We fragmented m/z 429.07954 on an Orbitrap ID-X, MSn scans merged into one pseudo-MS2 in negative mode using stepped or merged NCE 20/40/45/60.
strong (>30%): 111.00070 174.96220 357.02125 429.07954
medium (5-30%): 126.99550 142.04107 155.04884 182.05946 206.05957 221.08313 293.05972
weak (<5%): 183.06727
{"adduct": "[M-H]-", "formula": "C20H19ClN4O3S", "fragments": "357.02125 C16H10ClN4O2S-, 221.08313 C13H9N4-, 183.06727 C10H7N4-, 174.96220 C6H4ClO2S-, 111.00070 C6H4Cl-", "rdbe": "13", "smiles": "COCCCn1c(N)c(S(=O)(=O)c2ccc(Cl)cc2)c2nc3ccccc3nc21"}
